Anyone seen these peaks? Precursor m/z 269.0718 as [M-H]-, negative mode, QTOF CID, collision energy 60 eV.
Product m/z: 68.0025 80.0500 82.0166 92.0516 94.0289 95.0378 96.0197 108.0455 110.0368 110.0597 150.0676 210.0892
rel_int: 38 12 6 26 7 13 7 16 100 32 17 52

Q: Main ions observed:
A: 110.0597 C6H8NO-, 92.0516 C6H6N-, 68.0025 C2N2O-
Q: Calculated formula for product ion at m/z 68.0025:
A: C2N2O-
Q: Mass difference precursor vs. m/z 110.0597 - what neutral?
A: C4H5N3O2S
Q: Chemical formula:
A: C10H14N4O3S
Q: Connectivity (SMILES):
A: COC(=O)C1(C)CCN(C(=O)Nc2nncs2)C1
